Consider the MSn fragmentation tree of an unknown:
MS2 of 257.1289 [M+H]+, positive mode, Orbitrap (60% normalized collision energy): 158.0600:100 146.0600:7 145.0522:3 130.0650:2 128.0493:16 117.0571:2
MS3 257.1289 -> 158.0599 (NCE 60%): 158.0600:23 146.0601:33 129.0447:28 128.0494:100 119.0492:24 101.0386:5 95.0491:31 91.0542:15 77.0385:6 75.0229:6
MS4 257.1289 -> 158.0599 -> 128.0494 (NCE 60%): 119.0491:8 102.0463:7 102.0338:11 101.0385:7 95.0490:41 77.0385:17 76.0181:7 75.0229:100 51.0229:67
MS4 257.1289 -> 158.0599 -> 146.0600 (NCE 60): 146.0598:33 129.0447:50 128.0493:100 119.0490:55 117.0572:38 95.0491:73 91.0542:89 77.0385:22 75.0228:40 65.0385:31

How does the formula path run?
C15H17N2O2+ -(C5H9NO)-> C10H8NO+ -(CH2O)-> C9H6N+
C15H17N2O2+ -(C5H9NO)-> C10H8NO+ -(C)-> C9H8NO+
Formula	C15H16N2O2
Smiles	CC1CN(C(=O)COc2cccc3cccnc23)C1
